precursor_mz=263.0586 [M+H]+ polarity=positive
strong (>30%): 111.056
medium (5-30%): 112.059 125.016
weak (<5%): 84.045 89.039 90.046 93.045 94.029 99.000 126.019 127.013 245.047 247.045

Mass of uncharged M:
262.0509
Give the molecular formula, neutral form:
C13H11ClN2O2
Assign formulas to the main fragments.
245.047 C13H10ClN2O+, 125.016 C7H6Cl+, 111.056 C5H7N2O+
Unsaturation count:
9
Detected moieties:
amide, benzene ring, pyridine, aryl chloride
Candidate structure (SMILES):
O=C(Cc1ccc(Cl)cc1)Nc1cnccc1O
Record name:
2-(4-chlorophenyl)-N-(4-hydroxypyridin-3-yl)acetamide
MS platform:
Bruker timsTOF Pro 2
CE:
20/40/60 eV combined
CCS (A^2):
159.9
